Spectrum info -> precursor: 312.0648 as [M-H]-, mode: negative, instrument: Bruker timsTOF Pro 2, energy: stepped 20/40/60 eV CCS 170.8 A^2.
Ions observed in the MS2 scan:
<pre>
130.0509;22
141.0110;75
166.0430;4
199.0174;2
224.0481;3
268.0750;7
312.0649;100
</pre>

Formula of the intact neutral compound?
C14H16ClNO5
Assigned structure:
c1ccc(OCC(=O)N2CCOC(C(=O)O)C2)c(C)c1Cl
